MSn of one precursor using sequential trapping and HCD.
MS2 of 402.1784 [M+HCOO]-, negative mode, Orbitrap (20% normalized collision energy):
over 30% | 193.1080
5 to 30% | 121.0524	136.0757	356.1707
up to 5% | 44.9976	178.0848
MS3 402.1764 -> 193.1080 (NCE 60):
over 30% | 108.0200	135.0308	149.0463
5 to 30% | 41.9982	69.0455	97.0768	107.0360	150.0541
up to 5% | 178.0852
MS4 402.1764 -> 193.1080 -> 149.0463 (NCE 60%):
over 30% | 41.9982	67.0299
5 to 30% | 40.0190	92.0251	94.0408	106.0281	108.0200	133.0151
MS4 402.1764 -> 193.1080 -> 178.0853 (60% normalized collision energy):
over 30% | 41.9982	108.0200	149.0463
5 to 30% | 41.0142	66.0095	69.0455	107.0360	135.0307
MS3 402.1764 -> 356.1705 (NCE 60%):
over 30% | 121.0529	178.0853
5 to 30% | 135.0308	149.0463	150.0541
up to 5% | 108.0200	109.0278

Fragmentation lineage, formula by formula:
C19H24N5O5- -(CH2O2)-> C18H22N5O3-
{"formula": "C18H23N5O3", "smiles": "n1cc(NC(=O)Nc2ccc(OC)cc2C)c(N2CCCC2)nc1OC"}
